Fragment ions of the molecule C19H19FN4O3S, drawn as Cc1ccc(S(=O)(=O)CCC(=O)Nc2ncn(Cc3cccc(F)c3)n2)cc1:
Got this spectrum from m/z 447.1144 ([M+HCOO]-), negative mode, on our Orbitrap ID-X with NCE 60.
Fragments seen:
mz[44.9977]=19
mz[63.9619]=46 = O2S-
mz[91.0548]=20 = C7H7-
mz[107.0497]=6
mz[109.0151]=3 = C3HN4O-
mz[137.0462]=3 = C5H5N4O-
mz[155.0166]=100 = C7H7O2S-
